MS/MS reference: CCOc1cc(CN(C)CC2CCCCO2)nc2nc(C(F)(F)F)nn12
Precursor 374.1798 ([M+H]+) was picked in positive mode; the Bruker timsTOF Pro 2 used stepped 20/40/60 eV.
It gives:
#m/z|Int.|ion
70.065|2|C4H8N+
79.054|2|C6H7+
81.070|8|C6H9+
96.044|5|
189.039|3|C6H4F3N4+
191.054|2|C6H6F3N4+
205.034|2|C6H4F3N4O+
217.033|2|C7H4F3N4O+
217.069|2|C8H8F3N4+
232.081|2|C8H9F3N5+
233.064|2|C8H8F3N4O+
248.076|3|C8H9F3N5O+
259.080|2|C10H10F3N4O+
260.077|2|C9H9F3N5O+
276.107|11|C10H13F3N5O+
288.107|13|C11H13F3N5O+
374.181|100|C16H23F3N5O2+
CCS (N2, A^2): 184.7
